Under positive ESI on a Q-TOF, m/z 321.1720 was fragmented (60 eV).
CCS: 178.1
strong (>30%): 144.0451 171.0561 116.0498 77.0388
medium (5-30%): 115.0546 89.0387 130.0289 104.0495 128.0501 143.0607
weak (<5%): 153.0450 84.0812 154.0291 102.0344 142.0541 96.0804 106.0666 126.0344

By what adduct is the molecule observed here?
[M+H]+
Formula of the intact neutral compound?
C19H20N4O
What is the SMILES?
O=C(c1c[nH]nc1-c1ccccc1)N1CCC(n2cccc2)CC1
